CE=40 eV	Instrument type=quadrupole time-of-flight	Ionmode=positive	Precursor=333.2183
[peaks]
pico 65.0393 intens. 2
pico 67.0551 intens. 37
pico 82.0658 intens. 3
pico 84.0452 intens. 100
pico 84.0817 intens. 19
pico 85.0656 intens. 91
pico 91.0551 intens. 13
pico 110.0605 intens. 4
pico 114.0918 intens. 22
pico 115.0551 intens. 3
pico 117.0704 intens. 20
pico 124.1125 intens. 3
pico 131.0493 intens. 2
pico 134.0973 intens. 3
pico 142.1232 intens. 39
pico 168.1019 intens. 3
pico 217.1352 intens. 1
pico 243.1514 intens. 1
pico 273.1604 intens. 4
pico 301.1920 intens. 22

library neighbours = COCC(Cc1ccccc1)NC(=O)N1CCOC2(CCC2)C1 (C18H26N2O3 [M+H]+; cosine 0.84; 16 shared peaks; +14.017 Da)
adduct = [M+H]+
formula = C19H28N2O3
smiles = N1(C(=O)NC(COC)Cc2ccccc2)CC2(CCC2)OCC1C
